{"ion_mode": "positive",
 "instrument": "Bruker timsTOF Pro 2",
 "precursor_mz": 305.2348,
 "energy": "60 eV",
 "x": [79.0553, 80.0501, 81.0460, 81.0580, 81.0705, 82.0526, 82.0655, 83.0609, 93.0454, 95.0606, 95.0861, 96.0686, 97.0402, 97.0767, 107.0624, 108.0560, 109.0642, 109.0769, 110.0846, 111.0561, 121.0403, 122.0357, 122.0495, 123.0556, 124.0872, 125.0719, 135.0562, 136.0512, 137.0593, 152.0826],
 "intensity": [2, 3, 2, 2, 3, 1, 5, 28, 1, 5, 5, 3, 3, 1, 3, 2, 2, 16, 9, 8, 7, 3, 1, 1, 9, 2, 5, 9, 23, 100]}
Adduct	[M+H]+
Neutral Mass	304.2263
Formula	C17H28N4O
Groups	urea, pyrrolidine, pyrazole
Smiles	Cc1nn(C)c(C)c1NC(=O)N1CCCC1C1CCCCC1
